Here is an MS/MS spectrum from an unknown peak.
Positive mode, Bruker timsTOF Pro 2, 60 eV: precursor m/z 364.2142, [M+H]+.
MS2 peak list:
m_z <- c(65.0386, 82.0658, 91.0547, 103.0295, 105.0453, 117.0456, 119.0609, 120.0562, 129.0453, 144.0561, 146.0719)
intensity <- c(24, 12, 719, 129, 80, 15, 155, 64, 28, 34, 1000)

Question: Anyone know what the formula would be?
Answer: C21H25N5O
Question: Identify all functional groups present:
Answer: amide; tertiary amine; aniline nitrogen; nitrile; benzene ring; pyridine; piperidine
Question: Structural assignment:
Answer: CN(CC(=O)NC1CCN(Cc2ccccc2)CC1)c1ccc(C#N)cn1
